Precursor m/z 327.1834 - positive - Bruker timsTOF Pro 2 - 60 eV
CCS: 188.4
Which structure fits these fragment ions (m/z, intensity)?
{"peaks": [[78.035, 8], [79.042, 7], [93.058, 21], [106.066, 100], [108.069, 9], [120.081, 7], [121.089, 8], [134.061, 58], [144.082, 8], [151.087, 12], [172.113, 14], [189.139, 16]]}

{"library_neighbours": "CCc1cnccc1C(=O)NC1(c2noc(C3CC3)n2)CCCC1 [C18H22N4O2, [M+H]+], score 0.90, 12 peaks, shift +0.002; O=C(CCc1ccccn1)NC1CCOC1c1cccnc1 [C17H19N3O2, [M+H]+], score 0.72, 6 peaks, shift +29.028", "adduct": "[M+NH4]+", "candidate_formulas": "C15H20FN3O3 (+2.3 ppm), C15H23N3O2S (-4.9 ppm), C13H17F2N7 (-5.7 ppm); 26 CHNOPSFCl formulas within 10 ppm", "formula": "C15H23N3O2S", "fragments": "189.139 C12H17N2+, 108.069 C6H8N2+, 106.066 C7H8N+, 93.058 C6H7N+, 78.035 C5H4N+", "smiles": "Cc1cccc(N2CCC(N3CCS(=O)(=O)CC3)CC2)n1"}
